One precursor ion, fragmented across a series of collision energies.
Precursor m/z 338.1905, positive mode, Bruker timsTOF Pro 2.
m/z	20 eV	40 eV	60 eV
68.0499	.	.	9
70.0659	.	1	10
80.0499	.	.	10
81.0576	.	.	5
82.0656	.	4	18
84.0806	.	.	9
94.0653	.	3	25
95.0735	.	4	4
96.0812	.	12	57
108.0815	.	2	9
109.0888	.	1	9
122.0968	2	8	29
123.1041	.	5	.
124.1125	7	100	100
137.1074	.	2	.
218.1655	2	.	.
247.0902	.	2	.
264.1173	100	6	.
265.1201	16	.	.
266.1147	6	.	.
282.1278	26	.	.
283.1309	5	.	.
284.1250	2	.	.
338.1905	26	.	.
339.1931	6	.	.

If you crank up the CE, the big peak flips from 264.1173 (C13H18N3OS+) to 124.1125 (C8H14N+).
Anyone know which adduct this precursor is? [M+H]+. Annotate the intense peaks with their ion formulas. 282.1278 C13H20N3O2S+, 264.1173 C13H18N3OS+, 124.1125 C8H14N+, 122.0968 C8H12N+, 96.0812 C6H10N+, 94.0653 C6H8N+, 82.0656 C5H8N+, 70.0659 C4H8N+. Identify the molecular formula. C17H27N3O2S. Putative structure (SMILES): C=CCN1CCC(Nc2ccc(S(=O)(=O)C(C)(C)C)nc2)CC1.
